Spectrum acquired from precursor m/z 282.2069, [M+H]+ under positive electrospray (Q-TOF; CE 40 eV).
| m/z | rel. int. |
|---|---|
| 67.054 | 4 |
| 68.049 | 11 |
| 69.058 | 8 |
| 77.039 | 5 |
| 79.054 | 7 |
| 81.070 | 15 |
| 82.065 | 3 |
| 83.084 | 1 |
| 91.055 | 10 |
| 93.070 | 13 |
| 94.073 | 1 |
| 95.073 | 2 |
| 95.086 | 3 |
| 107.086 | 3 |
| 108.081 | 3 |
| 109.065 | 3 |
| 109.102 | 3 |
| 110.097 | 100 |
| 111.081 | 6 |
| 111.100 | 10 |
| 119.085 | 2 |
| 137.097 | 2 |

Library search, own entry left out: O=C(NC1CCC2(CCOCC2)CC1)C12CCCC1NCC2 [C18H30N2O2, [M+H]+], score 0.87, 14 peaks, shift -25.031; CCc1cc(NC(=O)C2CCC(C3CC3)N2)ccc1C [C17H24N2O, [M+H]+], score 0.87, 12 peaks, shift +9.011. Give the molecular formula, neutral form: C16H27NO3. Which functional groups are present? amide; alcohol; pyrrolidine. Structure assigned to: 1-(3-cyclopropyl-3-hydroxypyrrolidin-1-yl)-4-(oxan-4-yl)butan-1-one. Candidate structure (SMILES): O=C(CCCC1CCOCC1)N1CCC(O)(C2CC2)C1.
